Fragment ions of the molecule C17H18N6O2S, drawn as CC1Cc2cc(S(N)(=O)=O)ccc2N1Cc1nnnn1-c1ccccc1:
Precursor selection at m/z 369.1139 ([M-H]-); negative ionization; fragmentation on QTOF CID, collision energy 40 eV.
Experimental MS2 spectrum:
78.9742 / 3 HNO2S-; 79.9816 / 6 H2NO2S-; 117.0463 / 100; 143.0614 / 43; 144.0692 / 40; 157.0766 / 3; 159.0929 / 19; 195.0232 / 5 C8H7N2O2S-; 207.0233 / 36 C9H7N2O2S-; 208.0299 / 20; 223.0556 / 84 C10H11N2O2S-
CCS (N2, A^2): 181.1
